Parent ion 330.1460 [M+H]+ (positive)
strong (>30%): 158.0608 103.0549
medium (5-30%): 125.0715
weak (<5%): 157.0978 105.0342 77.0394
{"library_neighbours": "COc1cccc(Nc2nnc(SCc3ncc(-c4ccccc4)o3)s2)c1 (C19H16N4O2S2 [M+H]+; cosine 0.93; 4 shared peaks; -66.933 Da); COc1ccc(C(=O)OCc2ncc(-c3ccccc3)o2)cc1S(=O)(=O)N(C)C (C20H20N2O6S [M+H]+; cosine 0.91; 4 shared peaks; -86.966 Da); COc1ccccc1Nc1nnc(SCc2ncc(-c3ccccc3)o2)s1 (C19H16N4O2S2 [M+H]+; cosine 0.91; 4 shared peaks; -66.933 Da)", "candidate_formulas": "C17H19N3O4 (+3.5 ppm), C12H20ClN7O2 (+6.1 ppm), C17H22ClF2NO (+8.9 ppm); 46 CHNOPSFCl formulas within 10 ppm", "formula": "C17H19N3O4", "groups": "ester; lactam; methoxy; tertiary amine; benzene ring; piperazine", "smiles": "COC(=O)CC1C(=O)NCCN1Cc1ncc(-c2ccccc2)o1", "instrument": "Bruker timsTOF Pro 2", "collision_energy": "40 eV"}
